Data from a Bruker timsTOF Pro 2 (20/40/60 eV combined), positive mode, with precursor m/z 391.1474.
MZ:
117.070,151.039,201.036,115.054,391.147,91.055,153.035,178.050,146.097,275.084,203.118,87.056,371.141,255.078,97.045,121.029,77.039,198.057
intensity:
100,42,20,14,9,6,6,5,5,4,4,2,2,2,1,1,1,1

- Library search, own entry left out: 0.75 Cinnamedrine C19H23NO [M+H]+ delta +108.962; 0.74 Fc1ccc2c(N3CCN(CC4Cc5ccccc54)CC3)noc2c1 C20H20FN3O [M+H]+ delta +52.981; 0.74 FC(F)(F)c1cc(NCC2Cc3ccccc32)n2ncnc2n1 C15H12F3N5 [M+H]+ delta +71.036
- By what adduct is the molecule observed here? [M+H]+
- So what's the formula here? C20H20F2N2O4
- Does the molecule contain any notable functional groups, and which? urea, benzene ring
- Candidate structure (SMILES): CN(C(=O)NCc1cc2c(cc1OC(F)F)OCO2)C1CCc2ccccc21
